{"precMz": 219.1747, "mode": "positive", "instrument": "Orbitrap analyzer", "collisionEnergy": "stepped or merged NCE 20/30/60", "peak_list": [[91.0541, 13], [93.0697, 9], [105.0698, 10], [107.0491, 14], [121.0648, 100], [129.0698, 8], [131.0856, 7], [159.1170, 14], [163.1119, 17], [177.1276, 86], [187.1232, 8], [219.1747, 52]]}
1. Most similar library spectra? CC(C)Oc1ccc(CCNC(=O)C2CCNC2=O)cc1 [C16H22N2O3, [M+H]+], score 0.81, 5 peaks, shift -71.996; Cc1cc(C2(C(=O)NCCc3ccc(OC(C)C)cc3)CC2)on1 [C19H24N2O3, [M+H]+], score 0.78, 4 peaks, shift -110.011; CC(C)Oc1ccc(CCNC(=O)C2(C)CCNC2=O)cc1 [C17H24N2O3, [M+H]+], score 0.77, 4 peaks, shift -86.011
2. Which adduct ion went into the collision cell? [M+H]+
3. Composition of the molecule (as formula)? C15H22O
4. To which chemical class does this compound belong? Sesquiterpenoids
5. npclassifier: Terpenoids / Sesquiterpenoids
6. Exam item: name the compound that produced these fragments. Aristolone
7. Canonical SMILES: CC12C(=CC(=O)C3C1C3(C)C)CCCC2C
8. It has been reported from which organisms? Laurencia similis, Cyperus rotundus, Axinyssa isabela, Porella cordaeana and 5 more
